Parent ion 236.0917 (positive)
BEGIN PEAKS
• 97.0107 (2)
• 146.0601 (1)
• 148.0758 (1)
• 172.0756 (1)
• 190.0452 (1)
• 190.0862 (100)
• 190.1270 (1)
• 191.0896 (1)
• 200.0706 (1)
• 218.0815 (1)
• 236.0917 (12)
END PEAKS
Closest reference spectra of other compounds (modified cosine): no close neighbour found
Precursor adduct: [M+H]+
Possible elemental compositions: C12H13NO4 (-0.1 ppm), C10H15F2NOS (+0.8 ppm), C7H14ClN5O2 (+3.5 ppm), C6H14N5O3P (+4.2 ppm)
Molecular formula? C12H13NO4
Assign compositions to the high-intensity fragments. 190.0862 C11H12NO2+
Calculate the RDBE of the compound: 7
What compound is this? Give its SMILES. CC(O)(CN1Cc2ccccc2C1=O)C(=O)O
Instrument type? Orbitrap ID-X
Energy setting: NCE 20%
